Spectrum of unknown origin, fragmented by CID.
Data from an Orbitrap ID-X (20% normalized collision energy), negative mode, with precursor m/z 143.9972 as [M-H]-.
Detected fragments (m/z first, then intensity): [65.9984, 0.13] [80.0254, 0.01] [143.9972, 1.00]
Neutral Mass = 145.0043
Precursor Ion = C4H3ClN3O-
Formula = C4H4ClN3O
Rdbe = 4
Groups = aryl chloride
Smiles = Nc1n[nH]c(Cl)cc1=O
Name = 3-Amino-6-chloropyridazin-4-ol
